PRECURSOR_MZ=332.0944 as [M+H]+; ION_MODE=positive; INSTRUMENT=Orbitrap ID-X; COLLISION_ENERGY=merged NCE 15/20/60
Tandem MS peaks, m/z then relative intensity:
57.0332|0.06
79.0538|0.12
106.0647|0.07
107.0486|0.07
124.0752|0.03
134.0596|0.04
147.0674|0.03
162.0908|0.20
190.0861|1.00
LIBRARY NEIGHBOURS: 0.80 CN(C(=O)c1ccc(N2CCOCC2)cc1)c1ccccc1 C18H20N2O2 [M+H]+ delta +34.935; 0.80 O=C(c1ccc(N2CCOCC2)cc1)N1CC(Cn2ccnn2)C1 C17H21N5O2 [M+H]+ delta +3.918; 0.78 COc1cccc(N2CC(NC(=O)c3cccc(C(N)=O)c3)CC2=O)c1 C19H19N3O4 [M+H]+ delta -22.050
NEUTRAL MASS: 331.0878
CANDIDATE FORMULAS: C12H18ClN5O2S (+0.5 ppm), C17H17NO4S (-2.1 ppm), C11H16F3NO7 (-2.3 ppm), C7H19Cl2N9S (+3.0 ppm); 35 CHNOPSFCl formulas within 5 ppm
FORMULA: C17H17NO4S
SMILES: CCC(=O)Nc1cc(C(=O)OCC(=O)c2cccs2)ccc1C
